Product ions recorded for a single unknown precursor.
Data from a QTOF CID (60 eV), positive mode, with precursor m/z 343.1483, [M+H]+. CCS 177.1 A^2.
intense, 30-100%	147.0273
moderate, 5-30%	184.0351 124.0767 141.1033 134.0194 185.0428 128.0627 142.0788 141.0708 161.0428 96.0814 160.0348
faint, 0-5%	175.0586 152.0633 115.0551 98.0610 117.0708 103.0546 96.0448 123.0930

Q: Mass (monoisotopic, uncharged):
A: 342.1402
Q: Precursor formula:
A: C19H23N2O2S+
Q: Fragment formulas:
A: 184.0351 C12H8S+; 147.0273 C9H7S+; 141.1033 C7H13N2O+; 134.0194 C8H6S+; 124.0767 C7H10NO+
Q: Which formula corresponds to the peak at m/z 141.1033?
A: C7H13N2O+
Q: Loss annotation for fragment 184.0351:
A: C7H15N2O2
Q: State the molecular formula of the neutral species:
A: C19H22N2O2S
Q: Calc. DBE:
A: 10
Q: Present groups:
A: amide, lactam, benzene ring, piperidine, thiophene
Q: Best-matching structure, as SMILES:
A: c1sc2ccccc2c1CCCC(=O)N1CCCC2C(=O)NCC21
